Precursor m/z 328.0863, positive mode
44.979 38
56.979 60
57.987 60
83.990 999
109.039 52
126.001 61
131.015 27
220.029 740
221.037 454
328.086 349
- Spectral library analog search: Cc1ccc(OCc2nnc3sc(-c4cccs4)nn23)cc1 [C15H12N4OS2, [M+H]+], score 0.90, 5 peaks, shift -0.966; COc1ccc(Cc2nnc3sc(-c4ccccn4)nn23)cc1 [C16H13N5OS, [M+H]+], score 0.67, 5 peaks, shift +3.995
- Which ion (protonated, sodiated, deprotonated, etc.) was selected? [M+H]+
- What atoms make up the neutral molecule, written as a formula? C15H13N5O2S
- Output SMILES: Cc1ccc(OCc2nnc3sc(-c4cc(C)on4)nn23)cc1
- Exam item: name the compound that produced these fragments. 6-(5-methyl-3-isoxazolyl)-3-[(4-methylphenoxy)methyl][1,2,4]triazolo[3,4-b][1,3,4]thiadiazole
- MS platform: Orbitrap ID-X
- Energy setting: NCE 20/30/60 merged
